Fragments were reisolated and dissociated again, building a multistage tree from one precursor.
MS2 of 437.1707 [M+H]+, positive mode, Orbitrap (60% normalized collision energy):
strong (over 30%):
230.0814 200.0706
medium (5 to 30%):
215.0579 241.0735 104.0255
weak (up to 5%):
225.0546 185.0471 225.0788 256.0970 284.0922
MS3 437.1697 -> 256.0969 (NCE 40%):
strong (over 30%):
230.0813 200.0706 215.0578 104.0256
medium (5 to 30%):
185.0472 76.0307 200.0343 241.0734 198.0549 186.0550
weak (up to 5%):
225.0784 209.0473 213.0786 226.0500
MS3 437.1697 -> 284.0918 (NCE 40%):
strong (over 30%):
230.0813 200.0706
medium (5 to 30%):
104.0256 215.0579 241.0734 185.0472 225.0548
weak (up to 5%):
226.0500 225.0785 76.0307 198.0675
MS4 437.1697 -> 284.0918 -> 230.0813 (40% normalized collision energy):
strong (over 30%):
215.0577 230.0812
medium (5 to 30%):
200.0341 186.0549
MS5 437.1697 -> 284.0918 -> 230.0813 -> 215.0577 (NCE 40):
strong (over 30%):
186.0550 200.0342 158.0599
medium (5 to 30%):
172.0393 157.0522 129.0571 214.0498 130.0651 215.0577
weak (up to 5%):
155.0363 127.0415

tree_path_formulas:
C24H25N2O6+ -(C9H11NO3)-> C15H14NO3+
C24H25N2O6+ -(C8H11NO2)-> C16H14NO4+ -(C3H2O)-> C13H12NO3+ -(CH3)-> C12H9NO3+
{"formula": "C24H24N2O6", "smiles": "COc1ccc(NC(=O)c2cccc(C(=O)Nc3ccc(OC)cc3OC)c2)c(OC)c1"}
